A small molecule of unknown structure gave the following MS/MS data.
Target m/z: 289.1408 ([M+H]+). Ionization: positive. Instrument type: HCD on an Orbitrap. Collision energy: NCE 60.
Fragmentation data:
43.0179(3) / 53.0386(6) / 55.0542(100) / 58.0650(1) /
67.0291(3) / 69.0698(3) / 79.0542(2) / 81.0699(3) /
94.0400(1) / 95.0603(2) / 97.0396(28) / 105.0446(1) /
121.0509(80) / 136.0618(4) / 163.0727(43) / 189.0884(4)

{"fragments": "189.0884 C8H9N6+; 163.0727 C6H7N6+; 121.0509 C5H5N4+; 55.0542 C4H7+; 53.0386 C4H5+", "formula": "C13H16N6O2", "rdbe": "9", "smiles": "CC(OCC1CC1)C(=O)Nc1ncnn1-c1ncccn1"}
